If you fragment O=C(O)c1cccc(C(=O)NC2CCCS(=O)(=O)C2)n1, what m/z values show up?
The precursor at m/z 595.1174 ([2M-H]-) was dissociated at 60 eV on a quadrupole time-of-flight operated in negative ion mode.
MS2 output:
strong (>30%): 121.040 [C6H5N2O-] 253.065 [C11H13N2O3S-]
medium (5-30%): 78.985 [CH3O2S-]
weak (<5%): 189.103 [C11H13N2O-]
Ion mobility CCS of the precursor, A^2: 237.1
